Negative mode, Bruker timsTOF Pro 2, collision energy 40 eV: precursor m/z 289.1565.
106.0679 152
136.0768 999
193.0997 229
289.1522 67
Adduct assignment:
[M-H]-
Neutral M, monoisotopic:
290.1630
Formulas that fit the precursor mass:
C16H22N2O3 (+2.5 ppm), C11H23ClN6O (+5.5 ppm), C9H19FN8O2 (+7.8 ppm); 15 CHNOPSFCl formulas within 10 ppm
Provide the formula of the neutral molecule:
C16H22N2O3
Substructures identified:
amide, lactam, methoxy, benzene ring
What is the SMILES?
COCc1cccc(NC(=O)CN2CCCCCC2=O)c1
Give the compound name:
N-[3-(methoxymethyl)phenyl]-2-(2-oxoazepan-1-yl)acetamide
